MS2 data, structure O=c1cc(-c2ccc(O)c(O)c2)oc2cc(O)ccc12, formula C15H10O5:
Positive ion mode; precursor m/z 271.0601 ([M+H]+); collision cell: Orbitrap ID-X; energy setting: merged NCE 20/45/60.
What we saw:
  Peak m/z  Rel. Int.
=====================
   81.0333       0.06
   89.0383       0.06
  105.0333       0.04
  115.0541       0.04
  137.0233       0.26
  141.0699       0.10
  169.0650       0.07
  197.0598       0.11
  215.0706       0.12
  225.0549       0.15
  253.0498       0.03
  271.0604       1.00
